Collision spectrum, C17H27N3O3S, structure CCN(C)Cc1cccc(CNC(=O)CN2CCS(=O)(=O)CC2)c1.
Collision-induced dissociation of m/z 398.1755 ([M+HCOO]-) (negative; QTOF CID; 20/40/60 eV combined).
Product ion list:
strong (>30%) at m/z 234.1618 352.1692.
medium (5-30%) at m/z 260.1795 288.2075 398.1764.
weak (<5%) at m/z 246.1625.
